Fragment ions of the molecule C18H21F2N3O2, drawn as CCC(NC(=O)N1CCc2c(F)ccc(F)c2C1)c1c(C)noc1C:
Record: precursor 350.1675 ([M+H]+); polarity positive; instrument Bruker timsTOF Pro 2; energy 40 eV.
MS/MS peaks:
79.055  6, 81.058  8 C5H7N+, 94.066  5, 95.073  11 C6H9N+, 96.081  42 C6H10N+, 133.045  9 C9H6F+, 138.092  50 C8H12NO+, 139.089  10, 141.052  6 C8H7F2+, 153.051  100 C9H7F2+, 168.063  10 C9H8F2N+, 170.078  15 C9H10F2N+, 178.047  38 C10H6F2N+, 181.098  44 C9H13N2O2+, 196.057  99 C10H8F2NO+, 213.084  6 C10H11F2N2O+
Collision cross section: 184.2
